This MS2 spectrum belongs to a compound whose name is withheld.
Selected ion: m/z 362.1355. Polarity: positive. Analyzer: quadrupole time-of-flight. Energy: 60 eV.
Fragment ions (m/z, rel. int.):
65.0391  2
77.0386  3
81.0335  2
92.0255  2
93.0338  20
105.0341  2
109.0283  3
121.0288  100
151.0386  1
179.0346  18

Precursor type [M+H]+; M(neutral) = 362.1355 - 1.0073 = 361.1282 Da.
84 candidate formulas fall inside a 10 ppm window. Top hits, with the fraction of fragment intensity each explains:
C10H19N9O4S +0.4 ppm, 100%
C14H20FN3O7 -0.8 ppm, 100%
C18H15N7O2 -1.4 ppm, 100%
C15H24NO7P -2.3 ppm, 100%
C17H19N3O6 +2.3 ppm, 100%
NOTE: C17H19N3O6 and C18H15N7O2 tie on coverage -> reporting C17H19N3O6 (+2.3 ppm, RDBE 10)
Assign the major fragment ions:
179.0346 C9H7O4+, loss of C8H13N3O2
121.0288 C7H5O2+, loss of C10H15N3O4
93.0338 C6H5O+, loss of C11H15N3O5
77.0386 C6H5+, loss of C11H15N3O6; phenyl
It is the C17H19N3O6 compound drawn as CCN1C(=O)C2CN(C(=O)c3ccc(OCC(=O)O)cc3)CCN2C1=O.
